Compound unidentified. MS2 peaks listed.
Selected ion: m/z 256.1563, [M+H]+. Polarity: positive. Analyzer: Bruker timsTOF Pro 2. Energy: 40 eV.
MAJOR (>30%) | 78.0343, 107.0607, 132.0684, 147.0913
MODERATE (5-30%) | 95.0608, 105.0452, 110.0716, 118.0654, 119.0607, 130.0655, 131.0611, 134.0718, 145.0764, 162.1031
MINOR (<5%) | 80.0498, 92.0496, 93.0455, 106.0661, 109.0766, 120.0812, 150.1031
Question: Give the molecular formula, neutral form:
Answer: C14H17N5
Question: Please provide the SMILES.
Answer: Cc1cc(NC2CCN(c3ccccn3)C2)ncn1
Question: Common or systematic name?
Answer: 6-methyl-N-[1-(pyridin-2-yl)pyrrolidin-3-yl]pyrimidin-4-amine
